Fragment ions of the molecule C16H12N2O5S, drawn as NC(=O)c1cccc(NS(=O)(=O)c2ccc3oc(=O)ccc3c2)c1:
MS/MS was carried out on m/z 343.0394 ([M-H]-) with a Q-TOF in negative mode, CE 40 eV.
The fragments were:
135.057:999 343.040:518 134.049:212 279.078:127 300.034:113 117.034:108 161.024:94 236.072:93 145.029:86 325.031:56 208.990:56 92.051:54 159.033:43 277.064:36 237.066:34 234.056:34 208.076:28 194.063:20
